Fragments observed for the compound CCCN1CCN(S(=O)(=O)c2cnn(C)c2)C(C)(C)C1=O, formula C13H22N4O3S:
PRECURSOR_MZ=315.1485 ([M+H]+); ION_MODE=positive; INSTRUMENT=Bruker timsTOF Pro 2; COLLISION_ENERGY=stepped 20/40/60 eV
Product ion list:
  86.096|934
  153.139|889
  154.123|330
  233.095|279
  287.157|999
  315.152|636
CCS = 257.7
